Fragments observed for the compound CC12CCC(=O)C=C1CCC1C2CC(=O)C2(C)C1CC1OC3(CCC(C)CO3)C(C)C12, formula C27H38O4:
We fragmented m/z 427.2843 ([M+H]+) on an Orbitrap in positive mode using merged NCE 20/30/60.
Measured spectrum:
69.0696|52.3 "C5H9+"
97.0651|20.8 "C6H9O+"
295.2067|21.9 "C21H27O+"
313.2170|50.5 "C21H29O2+"
409.2750|24.1 "C27H37O3+"
427.2850|100.0 "C27H39O4+"
